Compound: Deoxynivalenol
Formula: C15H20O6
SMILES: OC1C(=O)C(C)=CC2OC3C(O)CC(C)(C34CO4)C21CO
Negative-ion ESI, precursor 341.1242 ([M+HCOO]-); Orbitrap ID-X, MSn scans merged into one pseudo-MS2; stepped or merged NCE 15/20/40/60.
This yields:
+++ [above 30% of base peak] | 44.9978
++ [5-30%] | 163.0765 [C10H11O2-] / 229.0861 [C14H13O3-] / 247.0965 [C14H15O4-] / 265.1068 [C14H17O5-] / 295.1173 [C15H19O6-] / 341.1221
+ [below 5%] | 138.0322 [C7H6O3-] / 214.0630 [C13H10O3-] / 217.0863 [C13H13O3-] / 235.0966 [C13H15O4-]
